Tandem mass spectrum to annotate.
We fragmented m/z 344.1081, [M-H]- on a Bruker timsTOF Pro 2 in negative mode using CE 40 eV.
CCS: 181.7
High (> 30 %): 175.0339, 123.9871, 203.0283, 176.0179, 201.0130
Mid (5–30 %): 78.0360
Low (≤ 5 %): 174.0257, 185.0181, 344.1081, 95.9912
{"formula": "C17H19N3O3S", "smiles": "O=C(Nc1ccsc1C(=O)NCC1CCCCO1)c1ccncc1"}
